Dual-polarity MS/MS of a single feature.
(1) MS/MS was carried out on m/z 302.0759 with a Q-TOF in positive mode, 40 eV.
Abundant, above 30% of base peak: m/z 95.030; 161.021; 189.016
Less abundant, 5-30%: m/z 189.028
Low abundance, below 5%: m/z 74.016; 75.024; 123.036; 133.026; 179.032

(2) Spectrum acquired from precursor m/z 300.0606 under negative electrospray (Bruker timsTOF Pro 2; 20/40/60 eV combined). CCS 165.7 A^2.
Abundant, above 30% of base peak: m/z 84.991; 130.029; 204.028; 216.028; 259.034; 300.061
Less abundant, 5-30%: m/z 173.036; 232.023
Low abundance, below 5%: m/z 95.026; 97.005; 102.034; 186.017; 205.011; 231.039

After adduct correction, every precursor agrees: 301.0686 from 302.0759 as [M+H]+, 301.0679 from 300.0606 as [M-H]-.
State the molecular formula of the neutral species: C12H10F3N3O3. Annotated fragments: from the [M-H]- precursor, 216.028 C9H5F3NO2-; 204.028 C8H5F3NO2-; 130.029 C8H4NO-; 102.034 C7H4N-; 84.991 CF3O-. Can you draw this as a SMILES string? Cc1noc(CNC(=O)c2cccc(OC(F)(F)F)c2)n1.
